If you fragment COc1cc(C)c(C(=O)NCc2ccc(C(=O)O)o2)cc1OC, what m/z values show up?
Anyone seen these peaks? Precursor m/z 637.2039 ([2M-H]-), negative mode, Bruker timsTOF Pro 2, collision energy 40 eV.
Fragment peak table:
- 122.025/3 C6H4NO2-
- 194.082/18 C10H12NO3-
- 215.096/2 C13H13NO2-
- 230.119/2 C14H16NO2-
- 241.074/6
- 244.062/32 C13H10NO4-
- 256.098/4 C15H14NO3-
- 274.109/100 C15H16NO4-
- 318.098/24 C16H16NO6-
CCS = 246.2
